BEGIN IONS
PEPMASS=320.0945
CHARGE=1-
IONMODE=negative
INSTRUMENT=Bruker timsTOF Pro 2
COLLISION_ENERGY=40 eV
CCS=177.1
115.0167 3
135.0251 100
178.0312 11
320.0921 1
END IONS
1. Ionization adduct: [M-H]-
2. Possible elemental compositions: C11H19F4NO3S (-1.2 ppm), C16H16FNO5 (+1.6 ppm), C8H19Cl2F2N7 (-9.1 ppm); 58 CHNOPSFCl formulas within 10 ppm
3. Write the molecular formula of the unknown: C16H16FNO5
4. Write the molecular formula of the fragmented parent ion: C16H15FNO5-
5. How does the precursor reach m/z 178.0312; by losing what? C7H10O3
6. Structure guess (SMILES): O=C(NCC1(C(=O)O)CCOCC1)c1cc2cc(F)ccc2o1
